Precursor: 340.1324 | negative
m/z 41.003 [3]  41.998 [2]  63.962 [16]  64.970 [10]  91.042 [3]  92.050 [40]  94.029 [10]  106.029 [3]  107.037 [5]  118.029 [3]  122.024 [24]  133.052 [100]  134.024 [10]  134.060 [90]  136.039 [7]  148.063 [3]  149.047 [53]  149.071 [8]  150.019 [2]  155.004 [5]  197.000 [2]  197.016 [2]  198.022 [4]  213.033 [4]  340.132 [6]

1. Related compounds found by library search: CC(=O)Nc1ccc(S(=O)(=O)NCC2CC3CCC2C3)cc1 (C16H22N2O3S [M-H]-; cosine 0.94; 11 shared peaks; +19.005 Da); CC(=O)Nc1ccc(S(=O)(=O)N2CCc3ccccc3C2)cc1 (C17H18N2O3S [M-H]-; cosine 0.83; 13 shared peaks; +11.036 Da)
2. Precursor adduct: [M-H]-
3. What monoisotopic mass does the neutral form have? 341.1409
4. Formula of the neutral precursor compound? C15H23N3O4S
5. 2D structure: CC(=O)Nc1ccc(S(=O)(=O)NCCCN2CCOCC2)cc1
6. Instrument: Orbitrap ID-X
7. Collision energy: NCE 60
